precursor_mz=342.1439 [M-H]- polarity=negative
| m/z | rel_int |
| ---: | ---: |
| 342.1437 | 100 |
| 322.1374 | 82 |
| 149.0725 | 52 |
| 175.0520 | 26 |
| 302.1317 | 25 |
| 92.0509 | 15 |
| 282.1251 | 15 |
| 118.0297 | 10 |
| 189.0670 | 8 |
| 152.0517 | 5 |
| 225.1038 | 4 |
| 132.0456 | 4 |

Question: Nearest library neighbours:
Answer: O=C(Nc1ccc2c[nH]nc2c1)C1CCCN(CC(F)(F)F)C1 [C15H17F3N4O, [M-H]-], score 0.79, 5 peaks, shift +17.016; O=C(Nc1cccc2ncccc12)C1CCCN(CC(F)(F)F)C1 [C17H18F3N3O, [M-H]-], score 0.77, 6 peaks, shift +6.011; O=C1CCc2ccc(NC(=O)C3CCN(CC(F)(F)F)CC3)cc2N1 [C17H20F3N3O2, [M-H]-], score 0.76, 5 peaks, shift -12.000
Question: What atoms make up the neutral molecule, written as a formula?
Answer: C16H20F3N3O2
Question: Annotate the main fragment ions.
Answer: 322.1374 C16H18F2N3O2-; 175.0520 C9H7N2O2-; 149.0725 C8H9N2O-
Question: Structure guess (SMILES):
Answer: FC(F)(F)C1CCCN(CC(=O)Nc2cccc(C(=O)NC)c2)C1
Question: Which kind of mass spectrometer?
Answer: Bruker timsTOF Pro 2
Question: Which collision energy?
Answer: 20/40/60 eV combined
Question: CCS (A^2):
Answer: 183.3
